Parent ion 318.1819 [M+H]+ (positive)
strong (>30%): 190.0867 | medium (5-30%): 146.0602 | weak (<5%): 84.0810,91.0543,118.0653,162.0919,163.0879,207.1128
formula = C17H23N3O3
groups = amide; lactam; aniline nitrogen; benzene ring; morpholine
smiles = O=C(NC1CCCCNC1=O)c1ccc(N2CCOCC2)cc1
name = 4-(morpholin-4-yl)-N-(2-oxoazepan-3-yl)benzamide
instrument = Bruker timsTOF Pro 2
collision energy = 40 eV
ccs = 187.9
